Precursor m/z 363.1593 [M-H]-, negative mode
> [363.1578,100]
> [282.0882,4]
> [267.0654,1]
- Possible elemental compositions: C23H24O4 (-2.4 ppm), C16H29FN2O2S2 (+3.1 ppm), C14H18F2N10 (-5.0 ppm); 38 CHNOPSFCl formulas within 5 ppm
- What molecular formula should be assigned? C23H24O4
- Superclass/class: Benzophenones
- Assign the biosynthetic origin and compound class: Polyketides > Phloroglucinols > Acyl phloroglucinols
- Substructures: ketone; phenol; benzene ring
- What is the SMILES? CC12CCC3C1C(c1c(cc(O)c(C(=O)c4ccccc4)c1O)O2)C3(C)C
- Common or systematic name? Clusiacyclol A
- Which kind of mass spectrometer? Orbitrap ID-X
- Collision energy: 20% (normalized)
